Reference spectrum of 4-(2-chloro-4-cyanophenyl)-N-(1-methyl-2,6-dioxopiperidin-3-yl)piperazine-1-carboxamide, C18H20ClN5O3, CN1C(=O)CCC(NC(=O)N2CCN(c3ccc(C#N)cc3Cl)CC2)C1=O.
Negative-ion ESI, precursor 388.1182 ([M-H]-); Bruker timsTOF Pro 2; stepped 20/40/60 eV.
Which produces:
Tall (30-100%): 220.064
Medium (5-30%): 151.007 167.046 388.119
Short (0-5%): 111.056 115.029 139.051 164.015
Ion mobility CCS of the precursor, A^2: 196.7
